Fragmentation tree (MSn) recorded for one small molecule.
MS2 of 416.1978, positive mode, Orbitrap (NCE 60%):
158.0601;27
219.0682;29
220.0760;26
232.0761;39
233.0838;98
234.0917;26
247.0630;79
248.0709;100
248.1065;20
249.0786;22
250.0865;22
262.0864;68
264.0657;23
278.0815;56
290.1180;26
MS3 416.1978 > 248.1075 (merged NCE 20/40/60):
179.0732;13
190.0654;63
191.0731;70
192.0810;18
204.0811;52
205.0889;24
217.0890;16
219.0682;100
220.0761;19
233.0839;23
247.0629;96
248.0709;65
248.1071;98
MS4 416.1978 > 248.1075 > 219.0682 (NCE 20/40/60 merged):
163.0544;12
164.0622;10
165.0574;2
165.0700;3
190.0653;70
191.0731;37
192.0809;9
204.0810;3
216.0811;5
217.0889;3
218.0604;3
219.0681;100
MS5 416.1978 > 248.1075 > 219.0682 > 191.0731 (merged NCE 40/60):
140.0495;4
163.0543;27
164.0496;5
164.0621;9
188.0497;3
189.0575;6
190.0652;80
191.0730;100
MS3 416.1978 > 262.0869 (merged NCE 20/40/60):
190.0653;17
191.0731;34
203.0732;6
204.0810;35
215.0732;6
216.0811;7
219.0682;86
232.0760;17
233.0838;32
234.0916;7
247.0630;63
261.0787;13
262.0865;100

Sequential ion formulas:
C25H26N3O3+ -(C8H12N2O2)-> C17H14NO+ -(C2H5)-> C15H9NO+ -(CO)-> C14H9N+
C25H26N3O3+ -(C8H14N2O)-> C17H12NO2+
Q: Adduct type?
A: [M+H]+
Q: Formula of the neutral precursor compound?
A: C25H25N3O3
Q: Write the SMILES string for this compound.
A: CCOc1cc(C(Nc2cc(C)ccn2)c2ccc3cccnc3c2O)ccc1OC
